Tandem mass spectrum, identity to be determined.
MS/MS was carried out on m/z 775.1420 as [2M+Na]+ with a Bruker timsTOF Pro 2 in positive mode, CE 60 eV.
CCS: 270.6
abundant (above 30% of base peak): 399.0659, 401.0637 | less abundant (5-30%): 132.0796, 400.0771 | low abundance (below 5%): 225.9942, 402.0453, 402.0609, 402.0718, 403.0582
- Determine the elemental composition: C17H17ClN4O2S
- Output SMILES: Clc1ccc(-c2nc(CSc3nnc(C4CCCCC4)o3)no2)cc1
- Compound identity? 5-(4-chlorophenyl)-3-{[(5-cyclohexyl-1,3,4-oxadiazol-2-yl)sulfanyl]methyl}-1,2,4-oxadiazole
